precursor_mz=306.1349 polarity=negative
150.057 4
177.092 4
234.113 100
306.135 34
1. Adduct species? [M-H]-
2. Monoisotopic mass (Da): 307.1420
3. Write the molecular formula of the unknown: C16H21NO5
4. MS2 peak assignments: 234.113 C13H16NO3-, 177.092 C11H13O2-, 150.057 C8H8NO2-
5. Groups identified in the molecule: carboxylic acid, amide, benzene ring
6. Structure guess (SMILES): CN(CCC(=O)O)C(=O)c1cccc(OCC2CCCO2)c1
7. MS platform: Bruker timsTOF Pro 2
8. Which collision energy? 20 eV
9. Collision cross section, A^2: 183.8
